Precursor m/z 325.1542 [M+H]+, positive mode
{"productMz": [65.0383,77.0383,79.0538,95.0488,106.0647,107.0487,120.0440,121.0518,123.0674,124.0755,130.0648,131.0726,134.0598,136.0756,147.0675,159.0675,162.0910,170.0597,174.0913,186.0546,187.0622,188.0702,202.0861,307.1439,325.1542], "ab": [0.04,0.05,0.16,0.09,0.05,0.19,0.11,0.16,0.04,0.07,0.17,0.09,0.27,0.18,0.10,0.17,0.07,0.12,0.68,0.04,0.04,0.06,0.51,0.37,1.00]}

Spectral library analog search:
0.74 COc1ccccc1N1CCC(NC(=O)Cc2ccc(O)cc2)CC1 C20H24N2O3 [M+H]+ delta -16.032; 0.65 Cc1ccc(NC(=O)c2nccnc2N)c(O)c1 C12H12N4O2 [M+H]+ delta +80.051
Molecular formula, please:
C19H20N2O3
Which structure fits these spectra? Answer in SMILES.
C1(Nc2ccccc2OC)C(=O)C=CC1Nc1ccccc1OC
Instrument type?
Orbitrap ID-X
Energy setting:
merged NCE 15/20/60
